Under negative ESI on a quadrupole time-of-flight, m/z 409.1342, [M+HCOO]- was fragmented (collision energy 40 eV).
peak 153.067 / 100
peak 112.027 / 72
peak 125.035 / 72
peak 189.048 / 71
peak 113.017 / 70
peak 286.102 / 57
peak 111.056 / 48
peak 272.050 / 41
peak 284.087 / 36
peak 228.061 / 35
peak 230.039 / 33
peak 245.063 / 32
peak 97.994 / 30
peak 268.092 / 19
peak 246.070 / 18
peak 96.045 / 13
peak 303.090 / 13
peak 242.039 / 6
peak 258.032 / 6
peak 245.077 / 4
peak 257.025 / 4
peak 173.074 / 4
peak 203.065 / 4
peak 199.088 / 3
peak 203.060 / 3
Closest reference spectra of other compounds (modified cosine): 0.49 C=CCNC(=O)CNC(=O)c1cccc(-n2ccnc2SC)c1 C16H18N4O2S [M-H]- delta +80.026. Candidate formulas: C19H22ClFN2O2 (+1.7 ppm), C17H21FN4O2S (-2.5 ppm), C12H24F3N2O5P (-4.1 ppm), C16H20N4O6 (-6.3 ppm), C14H24F4O4S (+7.8 ppm); 100 CHNOPSFCl formulas within 10 ppm. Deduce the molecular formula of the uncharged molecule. C17H21FN4O2S. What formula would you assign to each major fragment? 153.067 C7H9N2O2-; 125.035 C5H5N2O2-; 112.027 C4H4N2O2-. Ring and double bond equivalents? 9. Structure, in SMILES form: CNC(=O)CN(CCCF)C(=O)c1cccc(-n2ccnc2SC)c1.
